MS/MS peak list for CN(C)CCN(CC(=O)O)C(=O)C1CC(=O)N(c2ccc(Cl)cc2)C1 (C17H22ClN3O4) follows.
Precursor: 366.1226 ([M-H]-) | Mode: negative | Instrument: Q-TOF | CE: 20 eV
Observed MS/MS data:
366.122:100[C17H21ClN3O4-] 322.132:76[C16H21ClN3O2-] 183.114:45[C9H15N2O2-] 192.022:29[C10H7ClNO-] 220.017:9[C11H7ClNO2-] 222.031:6 145.099:5[C6H13N2O2-] 348.112:4[C17H19ClN3O3-] 138.056:3[C7H8NO2-] 112.042:2[C5H6NO2-] 111.032:2
